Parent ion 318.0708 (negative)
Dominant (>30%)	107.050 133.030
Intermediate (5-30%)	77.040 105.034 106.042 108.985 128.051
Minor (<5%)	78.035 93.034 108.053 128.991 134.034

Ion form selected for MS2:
[M-H]-
Molecular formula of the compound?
C17H15ClFNO2
Can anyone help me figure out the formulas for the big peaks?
133.030 C8H5O2-; 107.050 C7H7O-; 77.040 C6H5-
Which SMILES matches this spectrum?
O=C(Cc1ccccc1O)NC1CC1c1ccc(Cl)c(F)c1
Which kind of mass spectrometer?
Bruker timsTOF Pro 2
CE:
60 eV
CCS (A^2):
175.3
